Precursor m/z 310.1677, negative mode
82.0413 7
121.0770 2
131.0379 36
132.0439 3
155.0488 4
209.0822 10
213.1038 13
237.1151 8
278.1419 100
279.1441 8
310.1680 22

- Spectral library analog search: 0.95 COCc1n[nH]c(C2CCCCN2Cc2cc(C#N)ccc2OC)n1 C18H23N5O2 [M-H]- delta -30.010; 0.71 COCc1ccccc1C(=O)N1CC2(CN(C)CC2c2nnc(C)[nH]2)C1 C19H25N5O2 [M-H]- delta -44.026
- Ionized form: [M-H]-
- Predicted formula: C17H21N5O
- Compound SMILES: COc1ccc(C#N)cc1CN1CCCCC1c1n[nH]c(C)n1
- Instrument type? Bruker timsTOF Pro 2
- CE: 20/40/60 eV combined
- Collision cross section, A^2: 175.5
